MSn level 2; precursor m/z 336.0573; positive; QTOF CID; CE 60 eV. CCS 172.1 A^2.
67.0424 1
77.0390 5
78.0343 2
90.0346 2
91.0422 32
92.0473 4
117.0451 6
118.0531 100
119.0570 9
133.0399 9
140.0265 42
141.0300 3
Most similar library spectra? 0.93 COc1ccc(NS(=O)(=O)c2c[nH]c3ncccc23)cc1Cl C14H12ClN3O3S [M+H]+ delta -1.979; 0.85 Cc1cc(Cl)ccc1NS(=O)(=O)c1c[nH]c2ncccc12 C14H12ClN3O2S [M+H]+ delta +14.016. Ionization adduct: [M+H]+. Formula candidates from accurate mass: C15H14ClN3O2S (+1.5 ppm), C10H14ClF4N3OS (+5.4 ppm), C7H19Cl2N7S2 (-6.0 ppm), C8H19ClN3O5PS (+8.6 ppm), C13H13ClF3N3S (+8.8 ppm); 94 CHNOPSFCl formulas within 10 ppm. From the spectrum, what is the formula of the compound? C15H14ClN3O2S. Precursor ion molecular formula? C15H15ClN3O2S+. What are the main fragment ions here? 140.0265 C7H7ClN+, 118.0531 C7H6N2+, 117.0451 C7H5N2+, 91.0422 C6H5N+, 77.0390 C6H5+. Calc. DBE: 10. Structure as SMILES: CCN(c1ccccc1Cl)S(=O)(=O)c1c[nH]c2ncccc12. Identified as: N-(2-chlorophenyl)-N-ethyl-1H-pyrrolo[2,3-b]pyridine-3-sulfonamide.
